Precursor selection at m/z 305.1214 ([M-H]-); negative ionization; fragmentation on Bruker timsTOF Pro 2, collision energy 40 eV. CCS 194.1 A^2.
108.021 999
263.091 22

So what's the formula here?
C15H16F2N4O
Interpreted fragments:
108.021 C4H2N3O-
Structural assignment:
O=C(Nc1cn[nH]c1)N1CCC(c2ccc(F)c(F)c2)CC1
